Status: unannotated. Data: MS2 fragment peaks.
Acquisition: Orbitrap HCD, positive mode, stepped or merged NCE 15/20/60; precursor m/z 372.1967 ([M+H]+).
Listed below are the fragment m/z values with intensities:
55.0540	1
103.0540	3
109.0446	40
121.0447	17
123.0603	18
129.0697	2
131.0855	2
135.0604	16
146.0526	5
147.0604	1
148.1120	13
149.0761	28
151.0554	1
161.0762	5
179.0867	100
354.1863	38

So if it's [M+H]+, the molecule itself is 372.1967 - 1.0073 = 371.1894 Da.
Formula: C22H26FNO3, -0.7 ppm, RDBE 10 (one of 28 candidates at 5 ppm).
Here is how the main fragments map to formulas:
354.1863 C22H25FNO2+, loss of water (H2O)
179.0867 C11H12FO+, loss of C11H15NO2
149.0761 C10H10F+, loss of C12H17NO3
135.0604 C9H8F+, loss of C13H19NO3
123.0603 C8H8F+, loss of C14H19NO3
121.0447 C8H6F+, loss of C14H21NO3
109.0446 C7H6F+, loss of C15H21NO3; fluorobenzyl
These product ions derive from Cc1cc(C)cc(C(O)CNC(=O)C2(c3ccc(F)cc3)CCOCC2)c1, molecular formula C22H26FNO3.
